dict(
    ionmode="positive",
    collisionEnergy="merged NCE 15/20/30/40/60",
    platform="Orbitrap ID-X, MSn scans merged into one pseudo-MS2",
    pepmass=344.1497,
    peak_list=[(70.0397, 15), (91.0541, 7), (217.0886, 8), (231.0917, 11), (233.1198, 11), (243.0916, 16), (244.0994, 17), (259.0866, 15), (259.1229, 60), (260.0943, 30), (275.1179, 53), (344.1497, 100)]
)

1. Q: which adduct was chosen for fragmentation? [M+H]+
2. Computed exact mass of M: 343.1433
3. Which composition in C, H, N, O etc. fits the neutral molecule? C20H17N5O
4. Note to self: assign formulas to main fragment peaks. 275.1179 C18H15N2O+, 259.1229 C18H15N2+, 259.0866 C17H11N2O+, 244.0994 C17H12N2+, 243.0916 C17H11N2+, 233.1198 C17H15N+, 231.0917 C16H11N2+, 70.0397 C2H4N3+
5. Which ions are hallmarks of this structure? 91.0541 = benzyl/tropylium
6. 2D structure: CCc1ccc(-c2cc(C(=O)Nn3cnnc3)c3ccccc3n2)cc1
